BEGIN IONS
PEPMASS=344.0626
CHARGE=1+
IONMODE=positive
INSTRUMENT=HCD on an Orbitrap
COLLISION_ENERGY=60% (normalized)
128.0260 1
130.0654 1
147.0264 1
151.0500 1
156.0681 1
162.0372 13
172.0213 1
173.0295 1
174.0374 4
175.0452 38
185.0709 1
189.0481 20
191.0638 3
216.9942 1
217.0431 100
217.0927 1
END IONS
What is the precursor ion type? [M+H]+. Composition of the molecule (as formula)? C17H14ClN3OS. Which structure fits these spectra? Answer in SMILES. O=C(NCc1ccnc(-c2cccs2)c1)Nc1ccccc1Cl.
